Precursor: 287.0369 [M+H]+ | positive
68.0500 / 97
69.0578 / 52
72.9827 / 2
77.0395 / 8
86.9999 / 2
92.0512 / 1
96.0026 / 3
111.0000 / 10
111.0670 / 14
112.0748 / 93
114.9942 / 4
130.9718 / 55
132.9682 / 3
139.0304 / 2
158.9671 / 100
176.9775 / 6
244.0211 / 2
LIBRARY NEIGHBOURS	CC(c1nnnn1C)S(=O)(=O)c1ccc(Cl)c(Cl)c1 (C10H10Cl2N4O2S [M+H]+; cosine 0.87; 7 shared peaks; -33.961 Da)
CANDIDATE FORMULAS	C10H11ClN4O2S (+1.7 ppm), C7H10Cl2F2N6 (-5.5 ppm), C8H15O7PS (+7.0 ppm), C9H12F2O6S (-9.2 ppm); 49 CHNOPSFCl formulas within 10 ppm
FORMULA	C10H11ClN4O2S
DIAGNOSTIC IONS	77.0395 = phenyl
SMILES	CC(c1nnnn1C)S(=O)(=O)c1cccc(Cl)c1
INSTRUMENT	Bruker timsTOF Pro 2
COLLISION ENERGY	40 eV
